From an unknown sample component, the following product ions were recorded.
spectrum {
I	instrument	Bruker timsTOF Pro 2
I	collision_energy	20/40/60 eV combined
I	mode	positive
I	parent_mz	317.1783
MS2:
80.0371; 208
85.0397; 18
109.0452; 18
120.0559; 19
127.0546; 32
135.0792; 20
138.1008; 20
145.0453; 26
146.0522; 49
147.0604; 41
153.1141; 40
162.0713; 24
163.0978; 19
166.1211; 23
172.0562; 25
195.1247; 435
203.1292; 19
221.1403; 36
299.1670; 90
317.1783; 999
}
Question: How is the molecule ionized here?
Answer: [M+H]+
Question: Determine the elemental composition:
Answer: C17H21FN4O
Question: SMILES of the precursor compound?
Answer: CCc1nnc(N2CC(O)CC2c2ccc(F)cc2)nc1CC
